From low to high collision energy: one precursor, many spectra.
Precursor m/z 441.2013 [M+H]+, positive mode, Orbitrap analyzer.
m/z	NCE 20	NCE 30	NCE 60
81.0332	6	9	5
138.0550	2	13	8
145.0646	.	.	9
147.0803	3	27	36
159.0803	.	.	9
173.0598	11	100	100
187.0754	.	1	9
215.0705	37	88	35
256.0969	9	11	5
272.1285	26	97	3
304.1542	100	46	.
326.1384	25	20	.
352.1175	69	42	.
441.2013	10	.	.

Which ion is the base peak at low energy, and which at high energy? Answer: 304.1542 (C17H22NO4+) and 173.0598 (C11H9O2+), respectively.
1. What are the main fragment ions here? 352.1175 C20H18NO5+; 326.1384 C19H20NO4+; 304.1542 C17H22NO4+; 272.1285 C16H18NO3+; 256.0969 C15H14NO3+; 215.0705 C13H11O3+; 173.0598 C11H9O2+; 147.0803 C10H11O+
2. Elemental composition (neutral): C24H28N2O6
3. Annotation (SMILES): C1(=O)CCC(C(=O)NCCCOC)C(c2ccc(OC)cc2)N1c1ccc2c(c1)OCO2
4. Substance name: 1-(2H-1,3-BENZODIOXOL-5-YL)-2-(4-METHOXYPHENYL)-N-(3-METHOXYPROPYL)-6-OXOPIPERIDINE-3-CARBOXAMIDE
